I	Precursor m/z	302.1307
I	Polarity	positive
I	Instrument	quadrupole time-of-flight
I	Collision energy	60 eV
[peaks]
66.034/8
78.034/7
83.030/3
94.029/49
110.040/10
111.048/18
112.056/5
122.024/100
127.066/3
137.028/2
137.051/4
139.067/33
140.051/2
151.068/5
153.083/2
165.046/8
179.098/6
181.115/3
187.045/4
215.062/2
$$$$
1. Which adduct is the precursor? [M+H]+
2. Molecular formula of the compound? C16H16FN3O2
3. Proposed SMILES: O=C(Nc1cc(F)cc(N2CCCC2)c1)c1ccc(O)nc1
